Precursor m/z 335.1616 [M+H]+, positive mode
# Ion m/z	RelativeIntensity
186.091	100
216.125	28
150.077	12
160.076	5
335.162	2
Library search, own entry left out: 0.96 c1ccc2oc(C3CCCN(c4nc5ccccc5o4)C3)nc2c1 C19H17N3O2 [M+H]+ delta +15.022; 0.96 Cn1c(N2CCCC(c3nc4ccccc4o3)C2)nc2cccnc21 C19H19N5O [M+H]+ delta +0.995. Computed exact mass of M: 334.1542. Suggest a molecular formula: C18H18N6O. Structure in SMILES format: Cc1nnc2c(N3CCCC(c4nc5ccccc5o4)C3)nccn12. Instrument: Orbitrap ID-X. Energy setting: NCE 45%.
